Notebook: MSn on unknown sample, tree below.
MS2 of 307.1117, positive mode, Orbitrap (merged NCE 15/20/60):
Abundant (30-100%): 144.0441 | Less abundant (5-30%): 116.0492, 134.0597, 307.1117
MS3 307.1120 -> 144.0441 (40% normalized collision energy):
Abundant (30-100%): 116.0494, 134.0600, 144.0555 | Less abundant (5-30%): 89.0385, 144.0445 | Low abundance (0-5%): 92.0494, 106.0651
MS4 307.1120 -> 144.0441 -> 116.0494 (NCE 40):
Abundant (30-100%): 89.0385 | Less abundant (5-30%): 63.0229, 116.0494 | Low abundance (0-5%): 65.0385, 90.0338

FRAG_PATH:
C15H19N2O3S+ -(C6H13NO2S)-> C9H6NO+ -(CO)-> C8H6N+
adduct: [M+H]+
formula: C15H18N2O3S
smiles: CS(=O)(=O)C1CCCN(C(=O)c2ccc3cc[nH]c3c2)C1
